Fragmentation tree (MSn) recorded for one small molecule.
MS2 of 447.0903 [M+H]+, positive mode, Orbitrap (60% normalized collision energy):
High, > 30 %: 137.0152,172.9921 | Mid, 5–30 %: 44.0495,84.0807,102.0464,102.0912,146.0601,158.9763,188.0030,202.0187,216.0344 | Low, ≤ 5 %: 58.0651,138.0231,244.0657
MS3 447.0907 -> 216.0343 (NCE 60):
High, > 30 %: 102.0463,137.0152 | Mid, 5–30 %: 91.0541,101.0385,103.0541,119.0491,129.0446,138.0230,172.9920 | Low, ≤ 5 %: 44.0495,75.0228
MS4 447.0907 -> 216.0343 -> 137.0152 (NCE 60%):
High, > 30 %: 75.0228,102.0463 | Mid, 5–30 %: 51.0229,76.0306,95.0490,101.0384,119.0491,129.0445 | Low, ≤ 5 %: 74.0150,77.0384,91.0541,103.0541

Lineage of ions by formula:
C19H25Cl2N2O4S+ -(C9H13NO4S)-> C10H12Cl2N+ -(C2H6ClN)-> C8H6Cl+
State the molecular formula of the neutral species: C19H24Cl2N2O4S. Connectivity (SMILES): O(CC(O)CN(C)CCc1ccc(Cl)c(Cl)c1)c1ccc(NS(C)(=O)=O)cc1. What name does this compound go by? N-(4-{3-[2-(3,4-Dichlorophenyl)ethyl](methyl)amino]-2-hydroxypropoxy}phenyl)methanesulfonamide.
